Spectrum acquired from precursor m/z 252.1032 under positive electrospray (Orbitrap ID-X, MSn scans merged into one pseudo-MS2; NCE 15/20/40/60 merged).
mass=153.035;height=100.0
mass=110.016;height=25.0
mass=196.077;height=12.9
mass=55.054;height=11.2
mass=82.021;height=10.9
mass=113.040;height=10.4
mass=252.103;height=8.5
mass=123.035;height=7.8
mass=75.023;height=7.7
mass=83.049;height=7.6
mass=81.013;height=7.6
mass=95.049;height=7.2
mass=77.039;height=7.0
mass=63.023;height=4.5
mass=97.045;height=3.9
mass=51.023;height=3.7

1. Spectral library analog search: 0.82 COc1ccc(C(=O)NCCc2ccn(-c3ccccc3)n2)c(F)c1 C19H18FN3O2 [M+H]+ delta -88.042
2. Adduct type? [M+H-H2O]+
3. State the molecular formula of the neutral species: C13H16FNO4
4. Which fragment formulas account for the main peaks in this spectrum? 196.077 C10H11FNO2+; 153.035 C8H6FO2+; 110.016 C6H3FO+
5. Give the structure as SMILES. COc1ccc(C(=O)NC(C)C(C)C(=O)O)c(F)c1
6. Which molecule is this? 3-[(2-fluoro-4-methoxyphenyl)formamido]-2-methylbutanoic acid
